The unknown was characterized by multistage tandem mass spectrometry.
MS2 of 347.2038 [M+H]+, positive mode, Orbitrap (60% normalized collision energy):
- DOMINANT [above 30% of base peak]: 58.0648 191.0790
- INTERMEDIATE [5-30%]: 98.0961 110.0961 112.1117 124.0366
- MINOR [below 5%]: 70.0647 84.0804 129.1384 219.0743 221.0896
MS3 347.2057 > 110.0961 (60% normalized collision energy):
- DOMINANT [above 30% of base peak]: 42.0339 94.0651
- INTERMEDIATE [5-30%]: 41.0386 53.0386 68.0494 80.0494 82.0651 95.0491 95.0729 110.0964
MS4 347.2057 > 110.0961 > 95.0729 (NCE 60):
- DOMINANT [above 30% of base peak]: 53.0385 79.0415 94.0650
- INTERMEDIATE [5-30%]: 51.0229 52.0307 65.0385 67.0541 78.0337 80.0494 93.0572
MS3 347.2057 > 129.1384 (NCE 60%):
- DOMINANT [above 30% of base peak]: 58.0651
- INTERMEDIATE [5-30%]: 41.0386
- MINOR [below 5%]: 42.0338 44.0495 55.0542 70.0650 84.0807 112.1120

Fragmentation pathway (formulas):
C16H26F3N4O+ -(C9H14F3N3O)-> C7H12N+ -(CH3)-> C6H9N+
C16H26F3N4O+ -(C9H9F3N2O)-> C7H17N2+
{"formula": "C16H25F3N4O", "smiles": "Cc1nn(CC(F)(F)F)c(C)c1CC(=O)NCC1CCCN(C)C1"}
